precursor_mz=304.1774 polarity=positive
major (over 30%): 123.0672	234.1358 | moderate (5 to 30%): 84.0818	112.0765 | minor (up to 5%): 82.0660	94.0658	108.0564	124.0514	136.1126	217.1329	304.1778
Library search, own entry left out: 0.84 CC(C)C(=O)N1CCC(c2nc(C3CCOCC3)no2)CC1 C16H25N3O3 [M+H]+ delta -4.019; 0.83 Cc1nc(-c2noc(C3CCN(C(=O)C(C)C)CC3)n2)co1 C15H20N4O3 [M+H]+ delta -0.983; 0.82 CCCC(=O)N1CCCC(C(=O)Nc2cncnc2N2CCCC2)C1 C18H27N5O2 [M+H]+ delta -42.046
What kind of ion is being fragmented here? [M+H]+
Candidate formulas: C7H23ClFN9O (+1.0 ppm), C10H24F3N5S (-1.1 ppm), C15H21N5O2 (+2.0 ppm), C15H29NOS2 (+3.5 ppm); 14 CHNOPSFCl formulas within 10 ppm
Suggest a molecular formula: C15H21N5O2
Identify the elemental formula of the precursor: C15H22N5O2+
Predicted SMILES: CC(C)C(=O)N1CCC(c2nc(-c3nccn3C)no2)CC1
Which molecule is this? 2-methyl-1-{4-[3-(1-methyl-1H-imidazol-2-yl)-1,2,4-oxadiazol-5-yl]piperidin-1-yl}propan-1-one
MS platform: Bruker timsTOF Pro 2
Which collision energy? 40 eV
CCS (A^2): 164.6
